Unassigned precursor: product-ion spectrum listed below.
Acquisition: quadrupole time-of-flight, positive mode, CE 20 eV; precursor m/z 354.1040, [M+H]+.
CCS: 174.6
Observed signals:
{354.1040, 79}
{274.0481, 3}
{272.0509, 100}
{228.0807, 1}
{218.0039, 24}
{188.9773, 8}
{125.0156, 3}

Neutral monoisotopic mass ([M+H]+): 354.1040 - 1.0073 = 353.0967 Da
Formula: C16H20ClN3O2S, +0.7 ppm, RDBE 8 (one of 99 candidates at 10 ppm).
Subformula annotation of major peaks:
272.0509 C12H15ClNO2S+, loss of C4H6N2
218.0039 C8H9ClNO2S+, loss of C8H12N2
188.9773 C7H6ClO2S+, loss of C9H15N3
125.0156 C7H6Cl+, loss of C9H15N3O2S; chlorobenzyl
Parts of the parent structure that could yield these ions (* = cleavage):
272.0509 *C1CCCN(S(=O)(=O)c2c(C)cccc2Cl)C1
188.9773 *S(=O)(=O)c1c(C)cccc1Cl
125.0156 *c1c(C)cccc1Cl
In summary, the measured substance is Cc1cnn(C2CCCN(S(=O)(=O)c3c(C)cccc3Cl)C2)c1, of composition C16H20ClN3O2S.
